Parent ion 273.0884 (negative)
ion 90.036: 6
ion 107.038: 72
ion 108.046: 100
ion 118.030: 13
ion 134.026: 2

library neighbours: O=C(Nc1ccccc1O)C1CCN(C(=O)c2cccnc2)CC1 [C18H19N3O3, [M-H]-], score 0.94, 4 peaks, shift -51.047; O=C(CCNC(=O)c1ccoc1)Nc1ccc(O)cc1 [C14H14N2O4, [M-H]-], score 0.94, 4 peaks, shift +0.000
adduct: [M-H]-
formula: C14H14N2O4
rdbe: 9
groups: amide, phenol, benzene ring, furan
smiles: CC(NC(=O)c1ccoc1)C(=O)Nc1ccccc1O
instrument: Bruker timsTOF Pro 2
collision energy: 60 eV
ccs: 163.2
